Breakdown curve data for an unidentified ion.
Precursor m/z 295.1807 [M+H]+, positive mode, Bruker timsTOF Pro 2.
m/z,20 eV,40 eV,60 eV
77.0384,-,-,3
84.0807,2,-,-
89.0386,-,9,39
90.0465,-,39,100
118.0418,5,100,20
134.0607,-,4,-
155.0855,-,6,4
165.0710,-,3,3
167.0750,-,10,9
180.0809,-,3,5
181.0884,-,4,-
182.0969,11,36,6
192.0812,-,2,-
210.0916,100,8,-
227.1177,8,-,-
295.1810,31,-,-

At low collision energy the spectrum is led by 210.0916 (C14H12NO+); at high energy, 90.0465 (C7H6+) takes over.
{"fragments": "210.0916 C14H12NO+; 182.0969 C13H12N+; 167.0750 C12H9N+; 118.0418 C8H6O+; 90.0465 C7H6+; 89.0386 C7H5+", "formula": "C19H22N2O", "smiles": "O=C(Nc1ccccc1)c1ccc(CNC2CCCC2)cc1"}
